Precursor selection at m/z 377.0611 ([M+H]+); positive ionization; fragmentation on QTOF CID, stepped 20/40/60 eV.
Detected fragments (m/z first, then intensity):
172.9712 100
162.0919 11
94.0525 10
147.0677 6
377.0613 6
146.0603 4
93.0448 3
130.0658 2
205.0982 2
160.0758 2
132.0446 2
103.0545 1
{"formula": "C16H17BrN4O2", "groups": "methoxy, urea, pyridine, aryl bromide", "name": "1-(3-bromopyridin-4-yl)-3-[cyclopropyl(6-methoxypyridin-3-yl)methyl]urea", "smiles": "COc1ccc(C(NC(=O)Nc2ccncc2Br)C2CC2)cn1"}
